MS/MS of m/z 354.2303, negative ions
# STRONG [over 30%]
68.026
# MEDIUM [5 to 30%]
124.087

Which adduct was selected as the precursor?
[M-H]-
neutral_monoisotopic_mass:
355.2372
Provide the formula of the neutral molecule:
C20H29N5O
Any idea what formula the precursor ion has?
C20H28N5O-
Which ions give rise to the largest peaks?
124.087 C6H10N3-; 68.026 C2H2N3-
Putative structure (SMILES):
Cc1cccc(C(NC(=O)N2CCCC(n3cncn3)C2)C(C)(C)C)c1
Which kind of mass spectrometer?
Bruker timsTOF Pro 2
Which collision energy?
60 eV
Collision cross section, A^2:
191.6
